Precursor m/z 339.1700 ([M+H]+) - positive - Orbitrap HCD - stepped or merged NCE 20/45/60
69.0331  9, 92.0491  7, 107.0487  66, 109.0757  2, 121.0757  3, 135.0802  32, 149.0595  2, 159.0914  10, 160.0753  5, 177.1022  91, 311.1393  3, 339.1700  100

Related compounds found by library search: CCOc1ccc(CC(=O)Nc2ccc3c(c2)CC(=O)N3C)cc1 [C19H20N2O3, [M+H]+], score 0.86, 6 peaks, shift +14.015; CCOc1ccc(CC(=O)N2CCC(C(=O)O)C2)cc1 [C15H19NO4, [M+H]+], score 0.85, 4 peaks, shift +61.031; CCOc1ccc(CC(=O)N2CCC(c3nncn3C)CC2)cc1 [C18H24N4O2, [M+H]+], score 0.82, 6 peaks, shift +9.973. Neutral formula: C20H22N2O3. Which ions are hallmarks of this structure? 107.0487 = hydroxybenzyl. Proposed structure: c1cc(OCC)ccc1CC(=O)Nc1cccc(N2CCCC2=O)c1.
